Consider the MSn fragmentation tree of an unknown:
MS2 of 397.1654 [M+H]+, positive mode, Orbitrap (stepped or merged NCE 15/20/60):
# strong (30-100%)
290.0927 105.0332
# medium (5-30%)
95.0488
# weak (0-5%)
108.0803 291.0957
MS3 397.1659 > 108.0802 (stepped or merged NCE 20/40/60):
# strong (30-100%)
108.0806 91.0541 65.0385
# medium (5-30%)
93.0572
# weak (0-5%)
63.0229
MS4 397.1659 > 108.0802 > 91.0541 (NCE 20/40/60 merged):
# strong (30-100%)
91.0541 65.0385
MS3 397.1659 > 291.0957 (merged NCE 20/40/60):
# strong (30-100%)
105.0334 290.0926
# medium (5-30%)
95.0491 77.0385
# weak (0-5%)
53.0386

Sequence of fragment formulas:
C24H21N4O2+ -(C17H11N3O2)-> C7H10N+ -(H3N)-> C7H7+
Q: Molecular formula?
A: C24H20N4O2
Q: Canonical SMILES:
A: Cc1ccccc1NC(=O)c1cnn(-c2ccccc2)c1NC(=O)c1ccccc1
